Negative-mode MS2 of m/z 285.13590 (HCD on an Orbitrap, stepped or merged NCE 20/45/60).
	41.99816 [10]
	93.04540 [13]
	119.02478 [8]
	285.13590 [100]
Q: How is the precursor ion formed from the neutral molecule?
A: [M-H]-
Q: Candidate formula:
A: C15H18N4O2
Q: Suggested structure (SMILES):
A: Cn1cc(C(=O)Nc2ccncc2)c(C2CCOCC2)n1
